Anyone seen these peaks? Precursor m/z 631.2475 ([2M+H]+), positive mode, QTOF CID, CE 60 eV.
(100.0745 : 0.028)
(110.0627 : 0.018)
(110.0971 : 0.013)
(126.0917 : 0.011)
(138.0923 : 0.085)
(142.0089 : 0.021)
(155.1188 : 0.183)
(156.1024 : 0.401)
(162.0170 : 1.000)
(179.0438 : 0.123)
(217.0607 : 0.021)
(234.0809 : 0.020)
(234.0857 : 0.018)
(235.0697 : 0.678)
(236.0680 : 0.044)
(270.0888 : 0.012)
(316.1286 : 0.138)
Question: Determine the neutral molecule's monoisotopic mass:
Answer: 315.1195
Question: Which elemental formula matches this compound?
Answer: C14H16F3N3O2
Question: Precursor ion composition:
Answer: C28H33F6N6O4+
Question: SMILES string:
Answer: O=C(NC1CN(C(=O)c2c[nH]c(C(F)(F)F)c2)C1)C1CCC1
